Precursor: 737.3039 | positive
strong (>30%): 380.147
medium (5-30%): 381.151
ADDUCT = [2M+Na]+
FORMULA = C20H23NO5
FRAGMENTS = 380.147 C20H23NNaO5+
RDBE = 10
INSTRUMENT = Bruker timsTOF Pro 2
COLLISION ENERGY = 40 eV
CCS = 262.7
